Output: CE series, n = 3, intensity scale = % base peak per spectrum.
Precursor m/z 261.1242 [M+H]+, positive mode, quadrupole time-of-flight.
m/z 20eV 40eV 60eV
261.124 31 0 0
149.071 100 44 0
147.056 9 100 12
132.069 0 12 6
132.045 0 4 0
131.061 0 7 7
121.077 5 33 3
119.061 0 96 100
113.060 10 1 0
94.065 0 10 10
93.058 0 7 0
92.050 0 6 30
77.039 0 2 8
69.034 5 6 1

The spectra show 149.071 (C8H9N2O+) as the strongest signal at low energy, with 119.061 (C7H7N2+) taking its place at high energy.
Q: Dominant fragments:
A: 149.071 C8H9N2O+; 147.056 C8H7N2O+; 132.069 C8H8N2+; 121.077 C7H9N2+; 119.061 C7H7N2+; 94.065 C6H8N+; 92.050 C6H6N+
Q: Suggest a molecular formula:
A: C14H16N2O3
Q: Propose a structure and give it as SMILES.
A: O=C1CN(C(=O)CC2CCOC2)c2ccccc2N1
